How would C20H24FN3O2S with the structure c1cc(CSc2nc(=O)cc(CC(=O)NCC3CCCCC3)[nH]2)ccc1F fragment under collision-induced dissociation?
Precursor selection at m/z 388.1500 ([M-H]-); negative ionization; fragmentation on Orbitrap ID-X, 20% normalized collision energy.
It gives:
strong (>30%): 388.148
medium (5-30%): 249.048
weak (<5%): 140.004
